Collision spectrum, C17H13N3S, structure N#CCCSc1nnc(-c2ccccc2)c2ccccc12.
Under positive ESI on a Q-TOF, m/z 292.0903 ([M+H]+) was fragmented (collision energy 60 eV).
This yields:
> 30 %: [77.0391 [C6H5+]; 102.0348; 129.0456 [C8H5N2+]; 146.0070 [C8H4NS+]; 205.0765 [C14H9N2+]]
5–30 %: [104.0504; 165.0705; 207.0917 [C14H11N2+]]
Collision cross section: 166.2
